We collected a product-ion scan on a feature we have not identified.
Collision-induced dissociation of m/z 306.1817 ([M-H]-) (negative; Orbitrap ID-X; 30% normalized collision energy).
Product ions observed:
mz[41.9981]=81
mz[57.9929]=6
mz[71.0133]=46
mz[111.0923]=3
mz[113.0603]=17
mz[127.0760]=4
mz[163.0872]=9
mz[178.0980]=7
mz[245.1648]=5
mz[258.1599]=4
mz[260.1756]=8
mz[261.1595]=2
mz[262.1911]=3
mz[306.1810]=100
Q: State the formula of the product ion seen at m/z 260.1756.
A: C15H22N3O-
Q: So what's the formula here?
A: C16H25N3O3
Q: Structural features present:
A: amide, aniline nitrogen, benzene ring
Q: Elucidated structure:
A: CN(C)c1ccc(C(=O)NCCCCCCC(=O)NO)cc1
